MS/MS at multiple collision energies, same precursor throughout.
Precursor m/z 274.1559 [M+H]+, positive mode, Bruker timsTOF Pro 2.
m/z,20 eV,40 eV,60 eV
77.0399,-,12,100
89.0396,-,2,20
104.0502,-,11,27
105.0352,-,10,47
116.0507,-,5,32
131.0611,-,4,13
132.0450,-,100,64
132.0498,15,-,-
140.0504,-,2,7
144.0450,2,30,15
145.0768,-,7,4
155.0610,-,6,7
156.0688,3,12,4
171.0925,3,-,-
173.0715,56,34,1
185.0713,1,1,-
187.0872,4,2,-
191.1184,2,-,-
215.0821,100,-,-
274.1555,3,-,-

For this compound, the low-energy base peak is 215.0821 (C12H11N2O2+) and the high-energy base peak is 77.0399 (C6H5+).
Composition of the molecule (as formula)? C15H19N3O2. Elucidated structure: Cc1cc(CNc2ccccc2C(=O)NC(C)C)no1. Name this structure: 2-{[(5-methyl-1,2-oxazol-3-yl)methyl]amino}-N-(propan-2-yl)benzamide.
